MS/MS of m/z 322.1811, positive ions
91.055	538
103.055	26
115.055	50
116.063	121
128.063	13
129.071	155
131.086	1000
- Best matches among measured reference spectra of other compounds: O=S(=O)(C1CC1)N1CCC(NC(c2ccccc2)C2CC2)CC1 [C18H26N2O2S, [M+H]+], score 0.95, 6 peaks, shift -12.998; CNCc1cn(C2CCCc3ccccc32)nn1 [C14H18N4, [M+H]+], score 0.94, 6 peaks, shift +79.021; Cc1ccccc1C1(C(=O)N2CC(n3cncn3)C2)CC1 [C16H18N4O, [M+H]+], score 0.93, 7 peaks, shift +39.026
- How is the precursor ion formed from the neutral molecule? [M+H]+
- What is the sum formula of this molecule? C21H23NO2
- Assigned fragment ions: 131.086 C10H11+, 129.071 C10H9+, 116.063 C9H8+, 115.055 C9H7+, 91.055 C7H7+
- Proposed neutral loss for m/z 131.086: C11H13NO2
- Substructures: amide; alcohol; benzene ring
- Inferred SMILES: c1ccc2c(c1)CCC(O)(C(=O)NC1CC(c3ccccc3)C1)C2
- State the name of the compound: 2-hydroxy-N-(3-phenylcyclobutyl)-1,2,3,4-tetrahydronaphthalene-2-carboxamide
- Instrument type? Bruker timsTOF Pro 2
- Energy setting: 40 eV
- Collision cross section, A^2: 181.1
